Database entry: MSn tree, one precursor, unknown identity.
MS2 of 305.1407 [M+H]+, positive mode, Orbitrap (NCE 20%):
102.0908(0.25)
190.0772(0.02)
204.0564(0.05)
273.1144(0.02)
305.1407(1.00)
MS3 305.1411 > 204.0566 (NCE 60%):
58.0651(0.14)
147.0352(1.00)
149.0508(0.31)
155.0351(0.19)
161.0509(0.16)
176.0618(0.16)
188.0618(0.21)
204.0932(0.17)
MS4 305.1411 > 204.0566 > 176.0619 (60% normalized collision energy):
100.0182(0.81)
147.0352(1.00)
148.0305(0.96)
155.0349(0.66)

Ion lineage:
C15H18FN4O2+ -(C5H11NO)-> C10H7FN3O+ -(CO)-> C9H7FN3+
{"formula": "C15H17FN4O2", "smiles": "COCCN1CCN(c2ncnc3cccc(F)c23)CC1=O"}
